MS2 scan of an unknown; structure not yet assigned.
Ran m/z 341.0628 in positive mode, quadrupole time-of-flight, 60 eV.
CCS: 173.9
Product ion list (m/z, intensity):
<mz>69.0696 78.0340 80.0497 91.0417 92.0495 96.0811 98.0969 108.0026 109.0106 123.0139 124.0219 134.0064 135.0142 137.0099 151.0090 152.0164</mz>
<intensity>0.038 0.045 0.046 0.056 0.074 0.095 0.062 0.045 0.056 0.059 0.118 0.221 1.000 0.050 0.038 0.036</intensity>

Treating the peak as [M+H]+ leaves a neutral of 341.0628 - 1.0073 = 340.0555 Da.
For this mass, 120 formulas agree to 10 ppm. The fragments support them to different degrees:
C14H16N2O4S2 +1.1 ppm, 100%
C13H14FN4O2PS -1.1 ppm, 100%
C10H12F3N4O4P +2.1 ppm, 100%
C9H11F3N6O3S -3.0 ppm, 100%
C15H15ClFN2O2P +3.4 ppm, 100%
Result: C14H16N2O4S2 (+1.1 ppm, RDBE 8). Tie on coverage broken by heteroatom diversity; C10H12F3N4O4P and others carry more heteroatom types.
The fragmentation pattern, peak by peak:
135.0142 C7H5NS+, loss of C7H12NO4S
134.0064 C7H4NS+, loss of C7H13NO4S
98.0969 C6H12N+, loss of C8H5NO4S2
96.0811 C6H10N+, loss of C8H7NO4S2
80.0497 C5H6N+, loss of C9H11NO4S2
78.0340 C5H4N+, loss of C9H13NO4S2
69.0696 C5H9+, loss of C9H8N2O4S2
Portions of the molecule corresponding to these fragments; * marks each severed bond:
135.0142 *c1cnc2ccsc2c1
134.0064 *c1cnc2ccsc2c1
98.0969 *C1C(C)CCCN1*
96.0811 *C1C(C)CCCN1*
Assigned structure c1cc2ncc(S(=O)(=O)N3CCCC(C)C3C(=O)O)cc2s1; molecular formula C14H16N2O4S2.
Can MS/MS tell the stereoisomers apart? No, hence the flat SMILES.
